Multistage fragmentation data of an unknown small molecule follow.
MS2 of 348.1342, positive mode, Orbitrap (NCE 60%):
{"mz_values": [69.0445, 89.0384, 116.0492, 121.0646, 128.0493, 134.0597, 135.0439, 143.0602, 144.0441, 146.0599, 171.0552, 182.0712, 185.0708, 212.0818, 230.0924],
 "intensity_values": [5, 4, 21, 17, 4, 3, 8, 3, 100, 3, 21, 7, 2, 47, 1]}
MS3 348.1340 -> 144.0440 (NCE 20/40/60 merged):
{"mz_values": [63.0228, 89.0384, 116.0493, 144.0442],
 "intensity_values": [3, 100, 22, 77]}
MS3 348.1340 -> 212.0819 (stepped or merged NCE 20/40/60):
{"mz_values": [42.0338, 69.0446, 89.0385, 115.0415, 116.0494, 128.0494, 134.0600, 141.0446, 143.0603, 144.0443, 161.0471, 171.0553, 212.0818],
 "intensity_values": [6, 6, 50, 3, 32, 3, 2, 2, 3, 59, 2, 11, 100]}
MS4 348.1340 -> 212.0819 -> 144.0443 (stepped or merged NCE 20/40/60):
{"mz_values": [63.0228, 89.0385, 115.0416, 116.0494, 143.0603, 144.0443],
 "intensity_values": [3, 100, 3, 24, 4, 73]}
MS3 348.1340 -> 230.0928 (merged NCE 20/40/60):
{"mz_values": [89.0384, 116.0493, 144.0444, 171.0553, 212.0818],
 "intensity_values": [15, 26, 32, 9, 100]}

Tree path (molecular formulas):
C20H18N3O3+ -(C8H8O2)-> C12H10N3O+
Q: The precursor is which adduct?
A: [M+H]+
Q: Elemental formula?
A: C20H17N3O3
Q: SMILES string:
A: COc1ccc(C(=O)Cn2c(-c3nnc(C)o3)cc3ccccc32)cc1
